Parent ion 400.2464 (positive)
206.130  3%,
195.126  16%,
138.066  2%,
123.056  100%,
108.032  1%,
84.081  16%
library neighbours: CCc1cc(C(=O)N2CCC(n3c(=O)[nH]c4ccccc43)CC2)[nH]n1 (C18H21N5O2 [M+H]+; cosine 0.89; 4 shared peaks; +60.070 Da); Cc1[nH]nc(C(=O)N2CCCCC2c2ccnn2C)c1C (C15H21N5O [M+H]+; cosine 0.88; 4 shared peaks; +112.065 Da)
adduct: [M+H]+
neutral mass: 399.2383
formula: C20H29N7O2
diagnostic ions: 84.081 = tetrahydropyridinium (piperidine type)
groups: amide; tertiary amine; piperidine; piperazine; pyrazole
smiles: c1(CC)cc(C(=O)N2CCCC(n3ncc(N4CCN(C)CC4)cc3=O)C2)[nH]n1
instrument: Bruker timsTOF Pro 2
collision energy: 60 eV
ccs: 202.9
